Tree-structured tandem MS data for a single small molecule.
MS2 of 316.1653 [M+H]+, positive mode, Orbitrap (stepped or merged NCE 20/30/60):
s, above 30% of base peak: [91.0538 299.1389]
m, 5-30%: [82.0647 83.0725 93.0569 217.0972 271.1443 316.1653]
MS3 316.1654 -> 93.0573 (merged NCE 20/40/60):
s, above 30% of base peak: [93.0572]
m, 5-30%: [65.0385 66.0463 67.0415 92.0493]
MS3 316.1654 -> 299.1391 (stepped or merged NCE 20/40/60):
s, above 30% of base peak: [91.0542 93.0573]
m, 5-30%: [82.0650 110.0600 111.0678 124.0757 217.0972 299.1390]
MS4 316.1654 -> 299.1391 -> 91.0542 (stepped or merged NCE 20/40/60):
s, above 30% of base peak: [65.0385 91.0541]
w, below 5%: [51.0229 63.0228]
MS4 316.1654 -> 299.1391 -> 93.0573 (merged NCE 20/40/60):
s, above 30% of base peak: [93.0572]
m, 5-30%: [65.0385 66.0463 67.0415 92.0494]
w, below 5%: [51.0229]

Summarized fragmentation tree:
C17H22N3O3+ -(C11H15N2O3)-> C6H7N+
C17H22N3O3+ -(H3N)-> C17H19N2O3+ -(C10H12N2O3)-> C7H7+
C17H22N3O3+ -(H3N)-> C17H19N2O3+ -(C11H12NO3)-> C6H7N+
{"formula": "C17H21N3O3", "class": "Organic acids and derivatives > Carboxylic acids and derivatives > Amino acids, peptides, and analogues", "smiles": "NC(=O)C1CCN(C2CC(=O)N(Cc3ccccc3)C2=O)CC1"}
